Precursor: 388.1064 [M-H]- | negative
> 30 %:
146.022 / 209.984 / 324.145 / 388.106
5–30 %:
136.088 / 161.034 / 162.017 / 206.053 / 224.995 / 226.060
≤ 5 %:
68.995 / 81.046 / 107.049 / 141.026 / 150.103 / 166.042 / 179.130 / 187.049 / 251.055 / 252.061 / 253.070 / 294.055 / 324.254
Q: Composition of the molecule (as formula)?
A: C15H18F3N5O2S
Q: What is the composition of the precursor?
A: C15H17F3N5O2S-
Q: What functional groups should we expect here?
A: tertiary amine; sulfonamide; pyridine; piperazine; imidazole; trifluoromethyl
Q: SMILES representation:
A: CCN1CCN(S(=O)(=O)c2ccc(C(F)(F)F)nc2)CC1c1ncc[nH]1
Q: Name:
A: 1-ethyl-2-(1H-imidazol-2-yl)-4-{[6-(trifluoromethyl)pyridin-3-yl]sulfonyl}piperazine
Q: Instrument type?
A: Bruker timsTOF Pro 2
Q: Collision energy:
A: stepped 20/40/60 eV
Q: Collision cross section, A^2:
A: 178.1
